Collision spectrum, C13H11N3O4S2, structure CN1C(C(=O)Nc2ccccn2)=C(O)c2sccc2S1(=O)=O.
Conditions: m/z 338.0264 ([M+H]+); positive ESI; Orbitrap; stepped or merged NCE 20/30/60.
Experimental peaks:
95.0600 <1000> = C5H7N2+; 121.0392 <906> = C6H5N2O+; 96.0440 <438>; 164.0815 <269> = C8H10N3O+; 338.0262 <134> = C13H12N3O4S2+; 162.0657 <115> = C8H8N3O+; 199.9829 <67> = C7H6NO2S2+; 158.9567 <53> = C5H3O2S2+; 142.9618 <51> = C5H3OS2+; 154.0316 <40> = C7H8NOS+; 78.0335 <38> = C5H4N+; 169.9724 <26> = C6H4NOS2+; 114.9671 <26>; 42.0337 <23> = C2H4N+; 197.9743 <22>
